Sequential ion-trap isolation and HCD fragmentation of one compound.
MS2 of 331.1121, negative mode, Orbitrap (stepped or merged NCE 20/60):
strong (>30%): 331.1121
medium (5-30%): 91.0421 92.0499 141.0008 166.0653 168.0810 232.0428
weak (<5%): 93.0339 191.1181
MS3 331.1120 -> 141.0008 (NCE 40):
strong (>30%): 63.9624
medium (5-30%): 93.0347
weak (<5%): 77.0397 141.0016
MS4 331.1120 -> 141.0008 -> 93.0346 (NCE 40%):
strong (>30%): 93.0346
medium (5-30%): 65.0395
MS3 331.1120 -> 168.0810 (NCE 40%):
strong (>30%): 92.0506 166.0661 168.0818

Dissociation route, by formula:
C17H19N2O3S- -(C11H14N2O)-> C6H5O2S- -(OS)-> C6H5O-
Adduct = [M-H]-
Formula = C17H20N2O3S
Smiles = CCC(C)NC(=O)c1ccccc1NS(=O)(=O)c1ccccc1
